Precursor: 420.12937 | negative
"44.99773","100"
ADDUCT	[M+HCOO]-
FORMULA	C18H16F3N5O
GROUPS	amide; pyridine; imidazole; trifluoromethyl
SMILES	Cn1c(C(F)(F)F)nc2cncc(C(=O)N(CC3CC3)c3cccnc3)c21
INSTRUMENT	Orbitrap ID-X
COLLISION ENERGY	NCE 15/20/60 merged
